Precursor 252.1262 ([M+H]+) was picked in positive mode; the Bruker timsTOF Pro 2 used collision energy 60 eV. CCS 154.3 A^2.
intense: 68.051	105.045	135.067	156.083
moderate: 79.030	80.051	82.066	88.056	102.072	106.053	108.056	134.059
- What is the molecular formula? C11H14FN5O
- Degree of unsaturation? 7
- What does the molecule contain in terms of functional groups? alcohol; aniline nitrogen; pyrrolidine
- Please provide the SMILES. Cc1nnc2ccc(N3CC(F)CC3CO)nn12
